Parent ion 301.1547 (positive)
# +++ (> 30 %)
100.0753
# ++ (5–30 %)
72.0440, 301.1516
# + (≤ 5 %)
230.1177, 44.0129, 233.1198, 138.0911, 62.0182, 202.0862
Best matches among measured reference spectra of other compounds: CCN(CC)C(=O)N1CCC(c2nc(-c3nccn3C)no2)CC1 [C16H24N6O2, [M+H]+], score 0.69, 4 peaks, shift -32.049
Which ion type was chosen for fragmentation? [M+H]+
Which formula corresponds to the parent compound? C17H20N2O3
Assign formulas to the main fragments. 100.0753 C5H10NO+, 72.0440 C3H6NO+
What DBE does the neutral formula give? 9
Structural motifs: carbamate; benzene ring; pyridine
What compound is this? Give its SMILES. CCN(CC)C(=O)Oc1cc(=O)n2c3c(cccc13)CCC2
MS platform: Orbitrap ID-X
Collision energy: NCE 30%
